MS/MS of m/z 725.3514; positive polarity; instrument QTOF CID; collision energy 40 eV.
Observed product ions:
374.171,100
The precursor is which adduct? [2M+Na]+
So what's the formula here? C18H21N7O
Parent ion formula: C36H42N14NaO2+
Note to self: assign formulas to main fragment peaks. 374.171 C18H21N7NaO+
